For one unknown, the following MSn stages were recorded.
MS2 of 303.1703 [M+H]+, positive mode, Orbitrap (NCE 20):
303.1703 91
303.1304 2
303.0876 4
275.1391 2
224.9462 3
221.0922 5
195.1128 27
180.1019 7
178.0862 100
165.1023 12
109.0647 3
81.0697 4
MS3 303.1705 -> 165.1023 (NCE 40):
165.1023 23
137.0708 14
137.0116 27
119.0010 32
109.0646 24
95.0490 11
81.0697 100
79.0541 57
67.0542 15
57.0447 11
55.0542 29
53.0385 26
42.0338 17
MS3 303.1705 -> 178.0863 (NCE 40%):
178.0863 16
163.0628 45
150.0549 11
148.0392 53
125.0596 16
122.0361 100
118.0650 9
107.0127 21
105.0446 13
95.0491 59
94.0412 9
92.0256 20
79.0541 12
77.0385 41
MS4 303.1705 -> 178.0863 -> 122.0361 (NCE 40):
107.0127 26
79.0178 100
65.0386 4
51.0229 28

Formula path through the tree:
C17H23N2O3+ -(C8H10O2)-> C9H13N2O+
C17H23N2O3+ -(C7H11NO)-> C10H12NO2+ -(C3H6N)-> C7H6O2+
Write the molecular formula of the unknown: C17H22N2O3
Candidate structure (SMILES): COc1ccc(C(C)=NNC(=O)C2CC23CCC3)c(OC)c1
